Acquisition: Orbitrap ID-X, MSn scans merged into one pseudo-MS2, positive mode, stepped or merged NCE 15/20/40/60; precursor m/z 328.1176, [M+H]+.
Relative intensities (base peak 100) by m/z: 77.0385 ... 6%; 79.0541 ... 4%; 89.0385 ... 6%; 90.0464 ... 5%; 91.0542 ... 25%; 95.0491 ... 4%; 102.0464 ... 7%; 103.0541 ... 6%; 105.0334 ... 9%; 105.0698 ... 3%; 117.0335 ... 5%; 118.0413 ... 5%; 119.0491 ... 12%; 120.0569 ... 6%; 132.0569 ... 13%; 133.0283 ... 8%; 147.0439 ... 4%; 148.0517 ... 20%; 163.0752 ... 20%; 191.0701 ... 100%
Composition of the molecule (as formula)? C18H17NO5. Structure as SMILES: COc1ccc(C=CC(=O)Nc2ccccc2C(=O)O)cc1OC. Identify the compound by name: tranilast.
